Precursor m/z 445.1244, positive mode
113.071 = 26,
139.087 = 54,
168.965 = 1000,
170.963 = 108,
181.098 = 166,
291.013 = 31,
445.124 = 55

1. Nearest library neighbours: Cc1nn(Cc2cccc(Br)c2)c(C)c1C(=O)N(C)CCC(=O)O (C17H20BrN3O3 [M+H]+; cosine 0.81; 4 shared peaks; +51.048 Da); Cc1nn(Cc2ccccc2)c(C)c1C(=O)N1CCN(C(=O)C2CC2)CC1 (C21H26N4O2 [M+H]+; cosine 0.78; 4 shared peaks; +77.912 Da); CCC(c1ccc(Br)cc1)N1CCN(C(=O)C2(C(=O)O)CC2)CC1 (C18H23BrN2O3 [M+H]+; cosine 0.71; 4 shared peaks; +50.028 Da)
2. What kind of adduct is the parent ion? [M+H]+
3. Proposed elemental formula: C21H25BrN4O2
4. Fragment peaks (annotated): 291.013 C13H12BrN2O+, 181.098 C9H13N2O2+, 168.965 C7H6Br+, 139.087 C7H11N2O+
5. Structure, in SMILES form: Cc1nn(Cc2cccc(Br)c2)c(C)c1C(=O)N1CCC2(CC1)CNC(=O)C2
6. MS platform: Bruker timsTOF Pro 2
7. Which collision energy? 40 eV
8. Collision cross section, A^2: 210.0
